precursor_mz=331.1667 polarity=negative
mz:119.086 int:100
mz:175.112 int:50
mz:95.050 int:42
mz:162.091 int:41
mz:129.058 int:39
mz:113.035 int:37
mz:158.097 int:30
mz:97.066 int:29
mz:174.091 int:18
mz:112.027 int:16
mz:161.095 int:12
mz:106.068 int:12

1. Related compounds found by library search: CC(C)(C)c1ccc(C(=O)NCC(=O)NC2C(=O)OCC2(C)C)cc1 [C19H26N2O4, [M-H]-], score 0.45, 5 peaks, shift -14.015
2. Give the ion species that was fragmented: [M-H]-
3. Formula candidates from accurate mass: C18H30ClFS (-0.3 ppm), C18H24N2O4 (+1.1 ppm), C21H23F3 (-3.6 ppm); 36 CHNOPSFCl formulas within 10 ppm
4. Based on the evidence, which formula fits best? C18H24N2O4
5. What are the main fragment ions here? 175.112 C12H15O-; 162.091 C10H12NO-; 129.058 C9H7N-; 119.086 C9H11-; 95.050 C6H7O-
6. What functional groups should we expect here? carboxylic acid; amide; lactam; benzene ring
7. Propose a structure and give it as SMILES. C(CC)c1ccc(C(=O)NC2CCCCN(CC(=O)O)C2=O)cc1
8. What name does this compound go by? 2-[2-oxo-3-(4-propylbenzamido)azepan-1-yl]acetic acid
9. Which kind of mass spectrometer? Bruker timsTOF Pro 2
10. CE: 60 eV
11. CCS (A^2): 189.3
